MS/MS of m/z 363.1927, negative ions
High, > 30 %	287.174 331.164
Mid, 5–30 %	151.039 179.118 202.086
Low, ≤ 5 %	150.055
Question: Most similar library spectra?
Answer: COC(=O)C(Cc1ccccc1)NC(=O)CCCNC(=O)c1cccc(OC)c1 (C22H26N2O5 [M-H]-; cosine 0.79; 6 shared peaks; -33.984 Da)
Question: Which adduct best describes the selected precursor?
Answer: [M-H]-
Question: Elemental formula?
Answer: C19H28N2O5
Question: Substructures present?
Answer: ester; amide; methoxy; benzene ring
Question: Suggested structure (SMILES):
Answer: COC(=O)C(CC(C)C)NC(=O)CCCNC(=O)c1ccc(OC)cc1
Question: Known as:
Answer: methyl N-(4-(((4-methoxyphenyl)carbonyl)amino)butanoyl)leucinate
Question: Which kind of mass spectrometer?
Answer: Orbitrap ID-X
Question: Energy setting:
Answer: NCE 15
